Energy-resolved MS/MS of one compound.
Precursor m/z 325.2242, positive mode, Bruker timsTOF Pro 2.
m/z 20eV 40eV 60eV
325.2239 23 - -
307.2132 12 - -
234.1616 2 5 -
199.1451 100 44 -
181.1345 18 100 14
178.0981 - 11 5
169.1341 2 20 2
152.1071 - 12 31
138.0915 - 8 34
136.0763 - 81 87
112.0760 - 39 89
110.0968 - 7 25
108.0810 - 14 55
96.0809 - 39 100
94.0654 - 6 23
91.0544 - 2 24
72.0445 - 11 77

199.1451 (C10H19N2O2+) dominates at low energy and 96.0809 (C6H10N+) at high energy.
ADDUCT: [M+H]+
FRAGMENTS: 307.2132 C16H27N4O2+; 199.1451 C10H19N2O2+; 181.1345 C10H17N2O+; 178.0981 C9H12N3O+; 169.1341 C9H17N2O+; 152.1071 C9H14NO+; 138.0915 C8H12NO+; 136.0763 C8H10NO+
FORMULA: C16H28N4O3
SMILES: c1(CC(C)C)noc(CN2CCCC(O)(CC(=O)N(C)C)C2)n1
